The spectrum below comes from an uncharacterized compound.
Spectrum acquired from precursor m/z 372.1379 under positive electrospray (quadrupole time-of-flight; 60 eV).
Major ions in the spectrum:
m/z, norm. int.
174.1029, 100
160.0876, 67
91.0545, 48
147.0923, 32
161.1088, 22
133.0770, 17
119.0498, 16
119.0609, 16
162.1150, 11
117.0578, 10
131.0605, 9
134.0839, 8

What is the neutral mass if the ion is [M+H]+? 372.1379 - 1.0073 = 371.1306 Da.
formula_candidates=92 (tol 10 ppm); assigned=C19H21N3O3S; error=+0.7 ppm; rdbe=11
Sub-formulas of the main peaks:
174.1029 C10H12N3+, loss of C9H10O3S
162.1150 C10H14N2+, loss of C9H8NO3S
161.1088 C10H13N2+, loss of C9H9NO3S
160.0876 C9H10N3+, loss of C10H12O3S
147.0923 C9H11N2+, loss of C10H11NO3S
133.0770 C8H9N2+, loss of C11H13NO3S
119.0609 C7H7N2+, loss of C12H15NO3S
119.0498 C8H7O+, loss of C11H15N3O2S
91.0545 C7H7+, loss of C12H15N3O3S; benzyl/tropylium
Bond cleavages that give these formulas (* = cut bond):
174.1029 *N1C2C=C(c3ccnn3*)CC1CC2
119.0609 *C=C(C*)c1ccnn1C
119.0498 *c1cccc2c1OCC2
Compound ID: 8-(2,3-dihydro-1-benzofuran-7-sulfonyl)-3-(1-methyl-1H-pyrazol-5-yl)-8-azabicyclo[3.2.1]oct-2-ene; molecular formula C19H21N3O3S; SMILES Cn1nccc1C1=CC2CCC(C1)N2S(=O)(=O)c1cccc2c1OCC2
